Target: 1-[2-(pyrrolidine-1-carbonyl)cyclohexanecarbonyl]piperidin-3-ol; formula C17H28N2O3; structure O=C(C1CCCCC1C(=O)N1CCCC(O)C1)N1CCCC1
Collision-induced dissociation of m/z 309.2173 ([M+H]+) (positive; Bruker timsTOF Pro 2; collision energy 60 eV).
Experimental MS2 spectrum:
- tall, 30-100%: 98.061 [C5H8NO+]
- medium, 5-30%: 208.134 [C12H18NO2+] 180.139 [C11H18NO+] 152.144 [C10H18N+] 126.092 [C7H12NO+] 109.065 [C7H9O+] 84.081 [C5H10N+] 81.070 [C6H9+] 79.055 [C6H7+]
- short, 0-5%: 238.145 [C13H20NO3+] 128.072 [C6H10NO2+] 102.091 [C5H12NO+] 85.066 [C5H9O+] 70.066 [C4H8N+]
